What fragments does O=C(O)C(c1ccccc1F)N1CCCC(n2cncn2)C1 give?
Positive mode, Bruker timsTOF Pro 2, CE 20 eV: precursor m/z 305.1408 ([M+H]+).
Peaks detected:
pic 305.141 / 28 [C15H18FN4O2+], pic 259.136 / 5 [C14H16FN4+], pic 236.109 / 100 [C13H15FNO2+], pic 182.062 / 2 [C9H9FNO2+], pic 153.114 / 4 [C7H13N4+], pic 153.035 / 7 [C8H6FO2+], pic 125.040 / 3 [C7H6FO+], pic 84.081 / 7 [C5H10N+]
